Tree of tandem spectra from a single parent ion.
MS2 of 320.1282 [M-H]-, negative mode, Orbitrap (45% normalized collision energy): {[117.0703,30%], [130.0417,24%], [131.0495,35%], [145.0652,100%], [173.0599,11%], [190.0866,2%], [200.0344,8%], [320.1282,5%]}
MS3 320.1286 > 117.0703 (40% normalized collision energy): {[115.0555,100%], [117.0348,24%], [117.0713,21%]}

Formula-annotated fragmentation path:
C20H18NO3- -(C11H9NO3)-> C9H9-
Q: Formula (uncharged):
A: C20H19NO3
Q: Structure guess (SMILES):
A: c1ccccc1C(C)N1C(=O)C(O)=C(C(C)=O)C1c1ccccc1
